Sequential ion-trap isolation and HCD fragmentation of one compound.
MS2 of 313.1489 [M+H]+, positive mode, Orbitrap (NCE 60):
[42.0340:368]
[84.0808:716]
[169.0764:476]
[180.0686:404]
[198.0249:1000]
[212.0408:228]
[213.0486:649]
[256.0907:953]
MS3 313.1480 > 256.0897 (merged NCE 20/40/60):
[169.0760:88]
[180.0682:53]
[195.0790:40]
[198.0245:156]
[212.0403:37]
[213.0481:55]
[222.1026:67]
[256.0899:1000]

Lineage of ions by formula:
C17H21N4S+ -(C3H7N)-> C14H14N3S+
What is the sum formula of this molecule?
C17H20N4S
Compound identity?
olanzapine
Compound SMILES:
Cc1cc2c(s1)Nc1ccccc1N=C2N1CCN(C)CC1
